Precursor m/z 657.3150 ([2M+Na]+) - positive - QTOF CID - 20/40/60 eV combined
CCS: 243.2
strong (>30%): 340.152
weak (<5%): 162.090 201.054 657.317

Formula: C18H23NO4
Fragments: 340.152 C18H23NNaO4+, 162.090 C8H13NNaO+
Smiles: O=C(O)CCC1CCCCN1C(=O)C1OCCc2ccccc21
Name: 3-[1-(3,4-dihydro-1H-2-benzopyran-1-carbonyl)piperidin-2-yl]propanoic acid
